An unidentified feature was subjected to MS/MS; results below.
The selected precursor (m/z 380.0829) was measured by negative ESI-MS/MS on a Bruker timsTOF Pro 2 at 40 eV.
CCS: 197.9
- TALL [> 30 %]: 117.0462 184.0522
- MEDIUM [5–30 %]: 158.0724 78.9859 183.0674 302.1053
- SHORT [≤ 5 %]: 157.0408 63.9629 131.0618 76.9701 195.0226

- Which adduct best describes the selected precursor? [M-H]-
- Molecular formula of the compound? C18H15N5O3S
- Compound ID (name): 3-methanesulfonyl-N-[3-(1H-pyrazol-4-yl)phenyl]imidazo[1,5-a]pyridine-1-carboxamide
- Canonical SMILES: CS(=O)(=O)c1nc(C(=O)Nc2cccc(-c3cn[nH]c3)c2)c2ccccn12
